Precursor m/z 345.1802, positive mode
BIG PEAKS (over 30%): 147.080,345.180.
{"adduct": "[M+H]+", "formula": "C19H24N2O4", "fragments": "147.080 C10H11O+", "smiles": "CCCc1ccc(C(=O)N2CCC(N3C(=O)COCC3=O)CC2)cc1", "instrument": "Orbitrap ID-X", "collision_energy": "20% (normalized)"}
